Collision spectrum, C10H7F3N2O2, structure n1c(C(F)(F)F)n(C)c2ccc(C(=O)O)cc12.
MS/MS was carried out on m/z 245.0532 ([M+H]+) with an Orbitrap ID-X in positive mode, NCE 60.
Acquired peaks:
mass/charge = 225.0471, 181.0572, 159.0552, 199.0477, 132.0681, 131.0602, 179.0415, 166.0337, 130.0525, 193.0208, 113.0396, 92.0493, 83.0290, 123.0352, 140.0306, 176.0580, 165.0458, 161.0509, 160.0369
INTENSITY = 100, 88, 64, 58, 52, 40, 27, 23, 23, 23, 22, 22, 21, 20, 20, 19, 19, 19, 18
ann = C10H7F2N2O2+, C9H7F2N2+, C9H7N2O+, C9H6F3N2+, C8H8N2+, C8H7N2+, C9H5F2N2+, C8H4F2N2+, C8H6N2+, C9H3F2N2O+, -, -, -, -, -, C9H8N2O2+, -, C9H6FN2+, -
